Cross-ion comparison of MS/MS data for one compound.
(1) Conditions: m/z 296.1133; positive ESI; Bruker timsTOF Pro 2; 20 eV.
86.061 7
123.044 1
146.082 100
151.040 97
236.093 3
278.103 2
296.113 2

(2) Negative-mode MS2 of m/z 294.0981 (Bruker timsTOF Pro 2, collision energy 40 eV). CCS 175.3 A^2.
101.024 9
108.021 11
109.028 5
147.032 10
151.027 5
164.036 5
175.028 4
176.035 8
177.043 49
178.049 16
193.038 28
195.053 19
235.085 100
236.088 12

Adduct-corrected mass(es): 295.1060 from 296.1133 as [M+H]+; 295.1054 from 294.0981 as [M-H]-.
1. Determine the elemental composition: C14H17NO6
2. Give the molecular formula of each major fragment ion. from the [M+H]+ precursor, 151.040 C8H7O3+; 146.082 C6H12NO3+; 86.061 C4H8NO+
3. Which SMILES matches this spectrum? COc1ccc(O)c(C(=O)N2CCOCC2CC(=O)O)c1
4. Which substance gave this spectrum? 2-[4-(2-hydroxy-5-methoxybenzoyl)morpholin-3-yl]acetic acid
